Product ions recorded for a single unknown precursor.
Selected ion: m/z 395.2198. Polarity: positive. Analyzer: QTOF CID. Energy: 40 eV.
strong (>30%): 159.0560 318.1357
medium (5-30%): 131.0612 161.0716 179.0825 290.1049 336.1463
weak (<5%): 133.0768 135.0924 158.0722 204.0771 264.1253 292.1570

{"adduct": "[M+H]+", "neutral_mass": "394.2117", "precursor_ion": "C21H27N6O2+", "fragments": "336.1463 C18H18N5O2+; 318.1357 C18H16N5O+; 290.1049 C16H12N5O+; 161.0716 C9H9N2O+; 159.0560 C9H7N2O+", "formula": "C21H26N6O2", "rdbe": "12", "groups": "amide; benzene ring; imidazole; pyrazole", "smiles": "c1nn2c(c1C(=O)NC(C)C)CC(CNC(=O)c1ccc3c(c1)ncn3C)CC2"}
